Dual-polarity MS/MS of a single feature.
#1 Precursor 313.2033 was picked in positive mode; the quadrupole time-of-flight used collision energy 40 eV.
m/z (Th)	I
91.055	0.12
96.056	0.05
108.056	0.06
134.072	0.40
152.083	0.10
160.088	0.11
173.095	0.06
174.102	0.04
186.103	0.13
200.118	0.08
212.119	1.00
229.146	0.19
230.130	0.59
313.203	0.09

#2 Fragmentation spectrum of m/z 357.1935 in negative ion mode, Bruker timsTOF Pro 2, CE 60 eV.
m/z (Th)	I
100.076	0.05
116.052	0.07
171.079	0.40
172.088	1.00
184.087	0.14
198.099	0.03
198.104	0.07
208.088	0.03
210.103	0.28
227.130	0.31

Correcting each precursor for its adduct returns 312.1960 from 313.2033 as [M+H]+; 312.1953 from 357.1935 as [M+HCOO]-.
Q: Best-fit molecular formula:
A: C18H24N4O
Q: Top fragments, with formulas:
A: from the [M+H]+ precursor, 229.146 C13H17N4+; 212.119 C13H14N3+; 186.103 C11H12N3+; 134.072 C7H8N3+; 91.055 C7H7+
Q: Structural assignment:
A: CC(C)CC(=O)NC1CCc2nnc(Cc3ccccc3)n2C1
